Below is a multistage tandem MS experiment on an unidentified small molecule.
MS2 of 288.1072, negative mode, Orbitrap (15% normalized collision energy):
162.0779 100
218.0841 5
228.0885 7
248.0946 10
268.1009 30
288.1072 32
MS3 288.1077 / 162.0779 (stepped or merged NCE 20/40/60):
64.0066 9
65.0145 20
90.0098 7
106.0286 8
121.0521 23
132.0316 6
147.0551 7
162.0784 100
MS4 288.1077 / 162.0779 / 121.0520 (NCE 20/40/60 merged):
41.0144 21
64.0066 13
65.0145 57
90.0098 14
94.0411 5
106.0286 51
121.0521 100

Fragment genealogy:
C11H13F3N5O-, minus C4H5F3O gives C7H8N5-, minus C2H3N gives C5H5N4-
Q: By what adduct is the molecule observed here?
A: [M-H]-
Q: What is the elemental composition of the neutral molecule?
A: C11H14F3N5O
Q: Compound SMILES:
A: FC(F)(F)CC(CO)Nc1nc(C)nc2c1cnn2C
